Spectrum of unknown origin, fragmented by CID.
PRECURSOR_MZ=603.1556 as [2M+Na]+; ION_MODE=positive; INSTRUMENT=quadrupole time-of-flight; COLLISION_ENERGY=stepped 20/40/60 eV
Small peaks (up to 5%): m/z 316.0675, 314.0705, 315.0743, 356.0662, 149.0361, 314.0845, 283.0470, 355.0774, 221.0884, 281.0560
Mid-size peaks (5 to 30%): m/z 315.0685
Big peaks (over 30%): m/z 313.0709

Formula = C15H15ClN2O2
Smiles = CCOc1ccccc1N(C)C(=O)c1ccncc1Cl
